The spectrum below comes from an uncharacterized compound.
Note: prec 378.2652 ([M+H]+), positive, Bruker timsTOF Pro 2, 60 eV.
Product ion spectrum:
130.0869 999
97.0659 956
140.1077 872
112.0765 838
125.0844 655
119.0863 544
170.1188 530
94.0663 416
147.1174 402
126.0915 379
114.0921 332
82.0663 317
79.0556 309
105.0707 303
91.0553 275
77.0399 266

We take [M+H]+, so the intact neutral weighs 378.2652 - 1.0073 = 377.2579 Da.
Mass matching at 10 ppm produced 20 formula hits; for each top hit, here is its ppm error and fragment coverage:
C19H36FNO5 +0.5 ppm, 82%
C20H32FN5O -3.1 ppm, 100%
C22H35NO4 +3.5 ppm, 100%
C17H33F2N5O2 -6.1 ppm, 82%
Rather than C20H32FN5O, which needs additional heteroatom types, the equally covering C22H35NO4 is selected (+3.5 ppm, RDBE 6).
Proposed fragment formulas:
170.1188 C9H16NO2+, loss of C13H20O2
140.1077 C8H14NO+, loss of C14H22O3
130.0869 C6H12NO2+, loss of C16H24O2
125.0844 C7H11NO+, loss of C15H25O3
119.0863 C9H11+, loss of C13H25NO4
112.0765 C6H10NO+, loss of C16H26O3
97.0659 C6H9O+, loss of C16H27NO3
In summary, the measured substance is Cc1cc(C(C)(C)C)ccc1OCC(O)CN1CCOC2(CCOCC2)C1, of composition C22H35NO4.
